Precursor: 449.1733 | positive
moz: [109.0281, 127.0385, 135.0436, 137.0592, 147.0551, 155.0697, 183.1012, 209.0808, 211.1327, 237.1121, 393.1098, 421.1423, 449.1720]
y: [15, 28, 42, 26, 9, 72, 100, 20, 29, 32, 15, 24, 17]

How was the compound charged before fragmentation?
[M+H]+
Best-fit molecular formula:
C22H28N2O6S
Structural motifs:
amide; aniline nitrogen; sulfonamide; benzene ring
Q: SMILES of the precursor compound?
O=S1(=O)CCCN1c1ccc(NC(=O)c2cc(OCC)c(OCC)c(OCC)c2)cc1
Instrument:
Orbitrap ID-X
Which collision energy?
NCE 30%
